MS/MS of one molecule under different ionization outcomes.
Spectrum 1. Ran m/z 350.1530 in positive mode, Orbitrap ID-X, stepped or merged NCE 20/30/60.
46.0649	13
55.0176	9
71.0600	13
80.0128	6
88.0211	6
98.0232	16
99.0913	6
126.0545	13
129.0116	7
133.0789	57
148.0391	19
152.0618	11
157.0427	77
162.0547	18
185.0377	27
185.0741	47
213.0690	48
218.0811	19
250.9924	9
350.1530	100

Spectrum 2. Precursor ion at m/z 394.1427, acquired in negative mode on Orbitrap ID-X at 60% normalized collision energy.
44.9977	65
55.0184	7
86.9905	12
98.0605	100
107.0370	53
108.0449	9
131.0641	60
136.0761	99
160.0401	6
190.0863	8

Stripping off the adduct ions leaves 349.1457 from 350.1530 as [M+H]+; 349.1445 from 394.1427 as [M+HCOO]-.
Question: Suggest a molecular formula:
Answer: C17H23N3O3S
Question: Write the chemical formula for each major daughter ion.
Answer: from the [M+HCOO]- precursor, 136.0761 C8H10NO-, 131.0641 C5H11N2S-, 107.0370 C6H5NO-, 98.0605 C5H8NO-, 86.9905 C3H3OS-
Question: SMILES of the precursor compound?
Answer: CCN=C1SC(C(=O)Nc2cccc(OCC)c2)CC(=O)N1CC
